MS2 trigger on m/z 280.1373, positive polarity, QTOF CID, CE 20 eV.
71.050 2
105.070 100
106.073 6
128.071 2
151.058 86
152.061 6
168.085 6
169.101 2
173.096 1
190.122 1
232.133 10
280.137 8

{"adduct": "[M+H]+", "formula": "C15H21NO2S", "precursor_ion": "C15H22NO2S+", "smiles": "CSCc1cccc(CNC(=O)CC2CCCO2)c1", "name": "N-({3-[(methylsulfanyl)methyl]phenyl}methyl)-2-(oxolan-2-yl)acetamide"}
